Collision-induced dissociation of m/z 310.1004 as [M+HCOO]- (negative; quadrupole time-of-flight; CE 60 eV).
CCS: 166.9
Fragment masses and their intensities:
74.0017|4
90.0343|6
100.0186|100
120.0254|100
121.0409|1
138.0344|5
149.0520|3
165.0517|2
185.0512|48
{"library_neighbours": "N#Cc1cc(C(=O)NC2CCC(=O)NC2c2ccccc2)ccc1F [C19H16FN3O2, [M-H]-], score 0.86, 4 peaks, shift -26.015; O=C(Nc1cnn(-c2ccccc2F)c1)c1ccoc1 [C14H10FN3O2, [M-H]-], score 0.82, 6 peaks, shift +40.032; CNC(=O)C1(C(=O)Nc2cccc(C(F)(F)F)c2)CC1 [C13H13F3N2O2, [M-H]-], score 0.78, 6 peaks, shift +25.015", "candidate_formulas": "C13H13F2N3O (-1.8 ppm), C16H12FN3 (+2.5 ppm), C5H15ClF3N7 (-2.9 ppm), C8H11N9O2 (-5.2 ppm); 16 CHNOPSFCl formulas within 10 ppm", "formula": "C13H13F2N3O", "precursor_ion": "C14H14F2N3O3-", "fragments": "185.0512 C11H6FN2-; 120.0254 C7H3FN-; 100.0186 C7H2N-", "smiles": "N#Cc1cc(CN2CC(F)CC2C(N)=O)ccc1F"}
